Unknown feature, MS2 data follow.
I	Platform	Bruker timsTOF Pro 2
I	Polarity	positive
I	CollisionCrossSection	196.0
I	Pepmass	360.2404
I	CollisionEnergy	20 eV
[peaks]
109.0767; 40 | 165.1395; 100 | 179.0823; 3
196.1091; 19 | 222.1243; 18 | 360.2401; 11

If [M+H]+ is correct, the neutral compound is 360.2404 - 1.0073 = 359.2331 Da.
18 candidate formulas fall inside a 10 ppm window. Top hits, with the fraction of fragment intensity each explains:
C16H30FN5O3 -0.4 ppm, 89%
C19H29N5O2 +2.8 ppm, 100%
C14H30ClN9 +5.2 ppm, 100%
C14H27F2N9 -7.3 ppm, 89%
C17H28F3N5 +9.6 ppm, 99%
Candidates C19H29N5O2 and C14H30ClN9 explain the spectrum equally; C19H29N5O2 is correct (+2.8 ppm, RDBE 8).
Assigned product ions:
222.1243 C11H16N3O2+, loss of C8H14N2
196.1091 C9H14N3O2+, loss of C10H16N2
165.1395 C10H17N2+, loss of C9H13N3O2
109.0767 C6H9N2+, loss of C13H21N3O2
Q: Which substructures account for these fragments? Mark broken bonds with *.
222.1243 *C(C)NC(=O)C1CCOC1c1nccn1C
196.1091 *NC(=O)C1CCOC1c1nccn1C
165.1395 *C(C)c1cn(C(C)(C)C)nc1C
109.0767 *C(C)c1cn(*)nc1C
Formula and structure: C19H29N5O2; Cc1nn(C(C)(C)C)cc1C(C)NC(=O)C1CCOC1c1nccn1C
Heads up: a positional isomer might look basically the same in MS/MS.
